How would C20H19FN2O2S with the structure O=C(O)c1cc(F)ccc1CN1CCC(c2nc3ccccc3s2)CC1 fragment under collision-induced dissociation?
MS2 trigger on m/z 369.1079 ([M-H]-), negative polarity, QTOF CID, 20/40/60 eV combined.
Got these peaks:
+++ [30-100%]:
325.1190 [C19H18FN2S-], 369.1086 [C20H18FN2O2S-]
++ [5-30%]:
95.0304 [C6H4F-], 148.0227 [C8H6NS-]
+ [0-5%]:
134.0068 [C7H4NS-], 136.0565 [C8H7FN-], 150.0722 [C9H9FN-], 188.0540 [C11H10NS-], 215.0648 [C12H11N2S-], 297.0878 [C17H14FN2S-]
CCS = 196.8
